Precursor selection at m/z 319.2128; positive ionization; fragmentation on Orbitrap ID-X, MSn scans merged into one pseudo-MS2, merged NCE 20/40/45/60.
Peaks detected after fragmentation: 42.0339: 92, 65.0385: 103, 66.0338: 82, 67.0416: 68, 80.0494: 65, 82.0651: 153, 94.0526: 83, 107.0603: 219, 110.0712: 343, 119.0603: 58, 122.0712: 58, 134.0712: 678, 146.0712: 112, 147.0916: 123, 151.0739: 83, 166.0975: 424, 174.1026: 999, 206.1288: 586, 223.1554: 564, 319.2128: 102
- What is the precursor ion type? [M+H]+
- Formulas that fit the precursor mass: C17H26N4O2 (-0.2 ppm), C12H27ClN8 (+2.5 ppm), C14H27FN4O3 (-3.8 ppm); 8 CHNOPSFCl formulas within 5 ppm
- Which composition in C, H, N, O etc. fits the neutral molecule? C17H26N4O2
- Assigned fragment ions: 206.1288 C11H16N3O+; 174.1026 C10H12N3+; 134.0712 C7H8N3+
- Annotation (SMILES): COC1CC(CNC(=O)C2CCCC2)N(c2cc(C)ncn2)C1
